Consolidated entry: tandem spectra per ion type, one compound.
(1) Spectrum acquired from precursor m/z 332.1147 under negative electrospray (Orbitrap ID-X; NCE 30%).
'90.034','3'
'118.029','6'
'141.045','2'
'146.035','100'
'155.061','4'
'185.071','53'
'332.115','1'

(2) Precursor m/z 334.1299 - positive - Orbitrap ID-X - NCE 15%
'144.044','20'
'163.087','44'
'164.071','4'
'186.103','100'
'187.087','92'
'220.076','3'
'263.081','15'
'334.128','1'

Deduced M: 333.1220 from 332.1147 as [M-H]-; 333.1226 from 334.1299 as [M+H]+.
formula	C18H15N5O2
fragments	from the [M+H]+ precursor, 187.087 C11H11N2O+; 144.044 C9H6NO+
smiles	O=C(NCCn1nnc2ccccc2c1=O)c1c[nH]c2ccccc12
